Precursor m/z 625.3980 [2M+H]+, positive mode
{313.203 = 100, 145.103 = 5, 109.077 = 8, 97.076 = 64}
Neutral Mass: 312.1950
Formula: C18H24N4O
Fragments: 313.203 C18H25N4O+; 145.103 C11H13+; 109.077 C6H9N2+; 97.076 C5H9N2+
Groups: urea; benzene ring; pyrazole
Smiles: Cc1ccc2c(c1)C(NC(=O)NCc1cnn(C)c1C)C(C)C2
Instrument: Bruker timsTOF Pro 2
Collision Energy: 40 eV
Ccs: 254.5
